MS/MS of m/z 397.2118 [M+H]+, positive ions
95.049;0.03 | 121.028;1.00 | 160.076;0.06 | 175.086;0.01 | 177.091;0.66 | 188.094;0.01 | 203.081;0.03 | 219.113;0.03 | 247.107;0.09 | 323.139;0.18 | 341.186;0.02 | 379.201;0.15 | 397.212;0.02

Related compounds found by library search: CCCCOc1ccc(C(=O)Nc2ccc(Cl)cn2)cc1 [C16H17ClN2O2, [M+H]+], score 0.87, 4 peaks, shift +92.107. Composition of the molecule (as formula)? C23H28N2O4. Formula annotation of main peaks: 323.139 C19H19N2O3+, 177.091 C11H13O2+, 121.028 C7H5O2+. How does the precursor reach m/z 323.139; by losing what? C4H10O. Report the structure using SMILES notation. CCCCOc1ccc(C(=O)Nc2ccc(OC)c(N3CCCCC3=O)c2)cc1. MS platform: Orbitrap ID-X. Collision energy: NCE 45%.
